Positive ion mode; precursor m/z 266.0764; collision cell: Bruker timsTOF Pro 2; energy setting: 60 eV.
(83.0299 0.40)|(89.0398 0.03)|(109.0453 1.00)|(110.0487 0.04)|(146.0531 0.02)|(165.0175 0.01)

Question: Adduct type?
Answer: [M+H]+
Question: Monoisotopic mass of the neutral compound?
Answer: 265.0685
Question: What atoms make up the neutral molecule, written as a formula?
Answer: C12H12FN3OS
Question: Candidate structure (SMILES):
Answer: Cc1nnsc1C(=O)N(C)Cc1ccc(F)cc1
